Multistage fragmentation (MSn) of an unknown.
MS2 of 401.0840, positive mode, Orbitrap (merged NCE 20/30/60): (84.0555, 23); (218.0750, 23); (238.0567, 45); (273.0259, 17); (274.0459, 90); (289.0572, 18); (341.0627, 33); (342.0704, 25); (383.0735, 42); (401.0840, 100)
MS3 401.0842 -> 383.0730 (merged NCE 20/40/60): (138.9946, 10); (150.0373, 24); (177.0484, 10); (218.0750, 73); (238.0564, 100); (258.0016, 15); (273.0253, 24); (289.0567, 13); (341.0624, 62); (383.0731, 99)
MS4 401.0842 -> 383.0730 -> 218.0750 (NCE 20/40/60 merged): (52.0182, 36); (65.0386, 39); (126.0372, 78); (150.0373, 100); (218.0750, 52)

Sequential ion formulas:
C19H18ClN4O2S+ -(H2O)-> C19H16ClN4OS+ -(C8H4ClNO)-> C11H12N3S+
Adduct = [M+H]+
Formula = C19H17ClN4O2S
Smiles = n1nc2n(c1C)-c1sc(C)c(C)c1C(c1ccc(Cl)cc1)=NC2CC(=O)O
